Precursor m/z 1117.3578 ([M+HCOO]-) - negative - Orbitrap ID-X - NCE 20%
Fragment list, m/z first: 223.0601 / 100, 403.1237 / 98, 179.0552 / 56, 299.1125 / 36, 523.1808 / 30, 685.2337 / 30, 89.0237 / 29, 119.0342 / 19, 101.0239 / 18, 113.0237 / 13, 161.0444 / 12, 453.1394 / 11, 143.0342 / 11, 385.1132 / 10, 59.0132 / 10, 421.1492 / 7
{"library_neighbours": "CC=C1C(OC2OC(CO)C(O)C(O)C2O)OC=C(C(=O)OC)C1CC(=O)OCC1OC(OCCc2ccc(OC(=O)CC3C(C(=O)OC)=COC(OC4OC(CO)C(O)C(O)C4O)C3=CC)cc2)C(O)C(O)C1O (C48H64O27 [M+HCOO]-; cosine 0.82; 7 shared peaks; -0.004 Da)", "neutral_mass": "1072.3635", "formula": "C48H64O27", "precursor_ion": "C49H65O29-", "fragments": "685.2337 C31H41O17-; 403.1237 C17H23O11-; 299.1125 C14H19O7-; 179.0552 C6H11O6-; 89.0237 C3H5O3-", "groups": "ester, phenol, alcohol, methoxy, glycoside, benzene ring", "name": "Oleonuezhenide", "smiles": "CC=C1C(OC2OC(CO)C(O)C(O)C2O)OC=C(C(=O)OC)C1CC(=O)OCC1OC(OCCc2ccc(O)cc2)C(OC(=O)CC2C(C(=O)OC)=COC(OC3OC(CO)C(O)C(O)C3O)C2=CC)C(O)C1O", "reported_from": "Ligustrum lucidum, Ligustrum japonicum, Ligustrum obtusifolium"}
